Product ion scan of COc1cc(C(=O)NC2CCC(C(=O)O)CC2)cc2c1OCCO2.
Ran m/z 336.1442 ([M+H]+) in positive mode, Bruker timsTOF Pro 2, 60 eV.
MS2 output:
peak 81.070 100 C6H9+
peak 107.014 92 C6H3O2+
peak 137.024 91 C7H5O3+
peak 165.055 74 C9H9O3+
peak 79.054 57 C6H7+
peak 109.029 52 C6H5O2+
peak 193.050 49 C10H9O4+
peak 77.039 46 C6H5+
